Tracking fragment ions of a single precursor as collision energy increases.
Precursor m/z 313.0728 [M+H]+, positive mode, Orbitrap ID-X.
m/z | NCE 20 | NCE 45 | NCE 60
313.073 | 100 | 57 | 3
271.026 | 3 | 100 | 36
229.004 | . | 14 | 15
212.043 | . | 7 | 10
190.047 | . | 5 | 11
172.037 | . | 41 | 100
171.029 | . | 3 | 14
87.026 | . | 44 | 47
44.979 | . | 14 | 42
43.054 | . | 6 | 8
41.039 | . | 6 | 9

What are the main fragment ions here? 271.026 C10H6F3N4S+. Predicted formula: C13H11F3N4S. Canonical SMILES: CCCc1nn2c(-c3cccc(C(F)(F)F)c3)nnc2s1.
